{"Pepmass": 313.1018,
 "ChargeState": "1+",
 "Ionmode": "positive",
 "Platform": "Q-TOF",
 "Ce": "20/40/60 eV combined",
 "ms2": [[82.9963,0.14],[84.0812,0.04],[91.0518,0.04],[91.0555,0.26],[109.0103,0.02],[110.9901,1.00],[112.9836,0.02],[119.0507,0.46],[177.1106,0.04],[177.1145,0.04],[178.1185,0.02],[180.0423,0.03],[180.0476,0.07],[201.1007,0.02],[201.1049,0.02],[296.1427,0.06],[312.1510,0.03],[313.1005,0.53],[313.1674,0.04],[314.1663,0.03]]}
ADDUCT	[M+H-H2O]+
NEUTRAL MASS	330.1038
PRECURSOR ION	C17H17N2O2S+
FRAGMENTS	119.0507 C8H7O+, 110.9901 C5H3OS+, 91.0555 C7H7+
DIAGNOSTIC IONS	91.0555 = benzyl/tropylium
FORMULA	C17H18N2O3S
RDBE	10
GROUPS	amide, phenol, benzene ring, piperazine, thiophene
SMILES	O=C(Cc1ccccc1O)N1CCN(C(=O)c2ccsc2)CC1
